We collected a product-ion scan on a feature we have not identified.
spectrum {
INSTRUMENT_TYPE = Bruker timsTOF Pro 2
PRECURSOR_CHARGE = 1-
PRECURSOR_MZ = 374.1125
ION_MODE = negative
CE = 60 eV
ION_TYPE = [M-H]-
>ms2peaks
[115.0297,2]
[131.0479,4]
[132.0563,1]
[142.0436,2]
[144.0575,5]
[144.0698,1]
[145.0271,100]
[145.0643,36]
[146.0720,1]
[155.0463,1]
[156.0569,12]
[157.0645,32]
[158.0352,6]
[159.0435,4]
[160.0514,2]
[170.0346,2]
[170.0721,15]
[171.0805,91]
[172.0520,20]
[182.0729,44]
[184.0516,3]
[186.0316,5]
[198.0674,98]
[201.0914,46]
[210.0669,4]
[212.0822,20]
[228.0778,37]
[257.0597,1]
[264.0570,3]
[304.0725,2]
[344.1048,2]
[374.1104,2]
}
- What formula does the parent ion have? C19H15F3N3O2-
- Which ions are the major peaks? 198.0674 C11H8N3O-, 182.0729 C11H8N3-, 145.0271 C7H4F3-
- Product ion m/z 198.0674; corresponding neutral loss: C8H7F3O
- What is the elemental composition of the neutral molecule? C19H16F3N3O2
- Report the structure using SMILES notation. O=C(Nc1ccc2[nH]c(C3CCCO3)nc2c1)c1ccccc1C(F)(F)F
